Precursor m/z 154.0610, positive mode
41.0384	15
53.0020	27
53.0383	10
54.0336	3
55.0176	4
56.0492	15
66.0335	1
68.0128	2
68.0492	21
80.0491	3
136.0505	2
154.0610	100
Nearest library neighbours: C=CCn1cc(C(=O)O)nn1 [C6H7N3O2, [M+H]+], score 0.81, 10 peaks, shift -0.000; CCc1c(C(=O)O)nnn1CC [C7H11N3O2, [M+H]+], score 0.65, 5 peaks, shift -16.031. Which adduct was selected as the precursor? [M+H]+. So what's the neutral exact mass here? 153.0538. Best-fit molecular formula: C6H7N3O2. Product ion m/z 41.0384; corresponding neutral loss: C3H3N3O2. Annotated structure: C(=O)(O)c1cn(C2CC2)nn1. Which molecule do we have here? 1-Cyclopropyl-1H-1,2,3-triazole-4-carboxylic acid. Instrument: Orbitrap ID-X. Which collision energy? stepped or merged NCE 20/30/60.
